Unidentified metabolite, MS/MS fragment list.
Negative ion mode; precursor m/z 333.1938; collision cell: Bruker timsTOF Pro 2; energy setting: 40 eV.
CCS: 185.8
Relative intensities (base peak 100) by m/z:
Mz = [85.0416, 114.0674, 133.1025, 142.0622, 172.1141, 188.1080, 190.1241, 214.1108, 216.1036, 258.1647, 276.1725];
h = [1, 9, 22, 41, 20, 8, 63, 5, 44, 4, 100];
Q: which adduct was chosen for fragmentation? [M-H]-
Label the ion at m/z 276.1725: C15H22N3O2-
The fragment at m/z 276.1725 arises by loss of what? C2H3NO
Elemental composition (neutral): C17H26N4O3
functional_groups: amide, urea, benzene ring
Elucidated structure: CNC(=O)NCCNC(=O)CNC(=O)c1ccc(C(C)(C)C)cc1
